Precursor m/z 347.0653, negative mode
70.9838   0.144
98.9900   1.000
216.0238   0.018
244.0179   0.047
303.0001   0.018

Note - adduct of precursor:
[M-H]-
Candidate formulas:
C12H23ClFO4PS (-0.4 ppm), C9H18FN2O9P (-2.4 ppm), C15H16N4O2S2 (+3.2 ppm), C10H14FN6O5P (-6.2 ppm); 118 CHNOPSFCl formulas within 10 ppm
Molecular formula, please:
C15H16N4O2S2
What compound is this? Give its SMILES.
CCOc1ccc(-c2nc(CSc3nnc[nH]3)cs2)cc1OC
Instrument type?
Bruker timsTOF Pro 2
Which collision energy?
40 eV
Collision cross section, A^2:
192.6
